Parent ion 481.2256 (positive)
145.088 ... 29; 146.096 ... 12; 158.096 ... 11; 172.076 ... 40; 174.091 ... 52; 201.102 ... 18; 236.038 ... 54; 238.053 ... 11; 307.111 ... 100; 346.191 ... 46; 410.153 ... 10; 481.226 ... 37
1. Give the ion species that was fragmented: [M+H]+
2. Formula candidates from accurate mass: C21H38ClF4O3P (0.0 ppm), C28H33ClN2O3 (+0.7 ppm), C22H37FO8S (-2.1 ppm), C26H32N4O3S (-2.5 ppm); 116 CHNOPSFCl formulas within 5 ppm
3. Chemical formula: C26H32N4O3S
4. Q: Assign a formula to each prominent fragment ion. 346.191 C22H24N3O+; 307.111 C15H19N2O3S+; 236.038 C11H10NO3S+; 174.091 C11H12NO+; 172.076 C11H10NO+
5. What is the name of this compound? N-[2-(5-METHYL-1H-INDOL-3-YL)ETHYL]-4-(PYRROLIDIN-1-YL)-3-(PYRROLIDINE-1-SULFONYL)BENZAMIDE
6. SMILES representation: Cc1ccc2[nH]cc(CCNC(=O)c3ccc(N4CCCC4)c(S(=O)(=O)N4CCCC4)c3)c2c1
7. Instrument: Orbitrap ID-X
8. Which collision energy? NCE 20/30/60 merged
